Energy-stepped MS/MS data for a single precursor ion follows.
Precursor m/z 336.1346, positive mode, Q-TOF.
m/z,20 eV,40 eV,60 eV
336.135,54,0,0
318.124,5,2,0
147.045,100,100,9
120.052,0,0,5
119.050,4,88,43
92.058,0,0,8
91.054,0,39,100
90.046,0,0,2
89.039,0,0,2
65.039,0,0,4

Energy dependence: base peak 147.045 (C9H7O2+) at low CE -> 91.054 (C7H7+) at high CE.
adduct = [M+H]+
fragments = 147.045 C9H7O2+; 119.050 C8H7O+; 91.054 C7H7+
formula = C19H17N3O3
smiles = CN(Cc1nc2ccccc2c(=O)[nH]1)C(=O)c1ccc2c(c1)COC2
